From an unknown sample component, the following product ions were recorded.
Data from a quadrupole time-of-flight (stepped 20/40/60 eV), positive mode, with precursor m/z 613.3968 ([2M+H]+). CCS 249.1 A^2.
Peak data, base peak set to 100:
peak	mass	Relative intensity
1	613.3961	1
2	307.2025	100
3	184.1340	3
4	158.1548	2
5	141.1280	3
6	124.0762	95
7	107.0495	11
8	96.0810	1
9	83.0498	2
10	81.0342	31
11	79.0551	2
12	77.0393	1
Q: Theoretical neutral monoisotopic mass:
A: 306.1943
Q: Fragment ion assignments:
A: 307.2025 C17H27N2O3+; 124.0762 C7H10NO+; 81.0342 C5H5O+
Q: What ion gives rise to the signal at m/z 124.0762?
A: C7H10NO+
Q: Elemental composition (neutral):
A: C17H26N2O3
Q: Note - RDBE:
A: 6
Q: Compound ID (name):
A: rac-3-[(1R,2R)-2-(furan-2-yl)cyclopropyl]-1-[2-methyl-2-(oxan-4-yl)propyl]urea
Q: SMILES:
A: C1(c2ccco2)CC1NC(=O)NCC(C)(C)C1CCOCC1
